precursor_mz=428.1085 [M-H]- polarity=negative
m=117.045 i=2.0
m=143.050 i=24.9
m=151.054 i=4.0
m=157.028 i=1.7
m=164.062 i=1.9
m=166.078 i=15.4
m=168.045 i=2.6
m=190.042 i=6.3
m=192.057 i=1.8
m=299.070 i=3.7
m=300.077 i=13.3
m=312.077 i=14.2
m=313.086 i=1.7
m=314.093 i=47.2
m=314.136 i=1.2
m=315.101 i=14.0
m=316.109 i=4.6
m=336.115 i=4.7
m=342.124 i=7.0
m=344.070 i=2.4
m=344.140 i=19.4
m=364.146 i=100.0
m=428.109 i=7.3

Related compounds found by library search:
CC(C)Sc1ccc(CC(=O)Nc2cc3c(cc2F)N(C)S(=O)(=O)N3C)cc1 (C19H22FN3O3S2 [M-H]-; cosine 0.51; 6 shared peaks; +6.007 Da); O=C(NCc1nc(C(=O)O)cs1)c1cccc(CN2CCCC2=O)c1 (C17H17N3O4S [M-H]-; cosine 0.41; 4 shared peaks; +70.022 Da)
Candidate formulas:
C21H20FN3O4S (-0.2 ppm), C13H28Cl2F2N3O4P (-1.1 ppm), C18H27ClF3NOS2 (-3.9 ppm); 114 CHNOPSFCl formulas within 5 ppm
Formula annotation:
C21H20FN3O4S
Assigned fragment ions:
364.146 C21H19FN3O2-, 344.140 C21H18N3O2-, 342.124 C21H16N3O2-, 314.093 C19H12N3O2-, 166.078 C8H9FN3-
Output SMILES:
CCOc1ccc2ccccc2c1C(=O)Nc1cc2c(cc1F)N(C)S(=O)(=O)N2C
Instrument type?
Orbitrap ID-X
CE:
NCE 15/20/60 merged
